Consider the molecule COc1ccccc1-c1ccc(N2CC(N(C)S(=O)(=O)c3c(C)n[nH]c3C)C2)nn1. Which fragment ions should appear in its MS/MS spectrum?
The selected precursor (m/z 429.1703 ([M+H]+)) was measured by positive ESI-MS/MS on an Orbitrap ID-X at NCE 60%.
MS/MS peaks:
Peak m/z,Abundance,ion
57.0570,28,C3H7N+
83.0600,43,C4H7N2+
109.0758,25,
145.0643,23,
159.0221,44,C5H7N2O2S+
185.0710,31,C11H9N2O+
198.0661,24,C11H8N3O+
199.0739,194,
214.0975,999,C12H12N3O+
224.0819,50,C13H10N3O+
226.0978,149,C13H12N3O+
240.1132,35,C14H14N3O+
